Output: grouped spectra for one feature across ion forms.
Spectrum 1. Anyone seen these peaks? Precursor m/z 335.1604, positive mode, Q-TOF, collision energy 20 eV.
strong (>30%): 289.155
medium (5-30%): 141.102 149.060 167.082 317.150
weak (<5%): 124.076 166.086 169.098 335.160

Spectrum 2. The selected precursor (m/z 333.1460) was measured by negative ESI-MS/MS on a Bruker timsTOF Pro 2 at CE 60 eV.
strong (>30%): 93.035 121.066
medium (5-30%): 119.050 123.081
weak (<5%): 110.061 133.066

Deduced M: 334.1531 from 335.1604 as [M+H]+; 334.1533 from 333.1460 as [M-H]-.
{"formula": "C17H22N2O5", "fragments": "from the [M+H]+ precursor, 317.150 C17H21N2O4+; 289.155 C16H21N2O3+; 167.082 C8H11N2O2+; 149.060 C9H9O2+; 141.102 C7H13N2O+", "smiles": "CNC(=O)C1CCC(C(=O)O)N(C(=O)c2occ3c2CCCC3)C1", "name": "(2S,5S)-5-(methylcarbamoyl)-1-(4,5,6,7-tetrahydro-2-benzofuran-1-carbonyl)piperidine-2-carboxylic acid"}
